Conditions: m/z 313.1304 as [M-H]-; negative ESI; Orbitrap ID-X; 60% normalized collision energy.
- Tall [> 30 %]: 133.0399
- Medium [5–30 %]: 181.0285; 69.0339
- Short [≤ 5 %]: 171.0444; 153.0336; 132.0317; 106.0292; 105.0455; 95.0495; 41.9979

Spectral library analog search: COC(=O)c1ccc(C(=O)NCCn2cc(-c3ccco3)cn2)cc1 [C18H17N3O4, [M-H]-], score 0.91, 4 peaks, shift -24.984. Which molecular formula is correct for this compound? C16H18N4O3. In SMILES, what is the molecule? Cc1noc(C)c1CC(=O)NCCn1cc(-c2ccoc2)cn1.
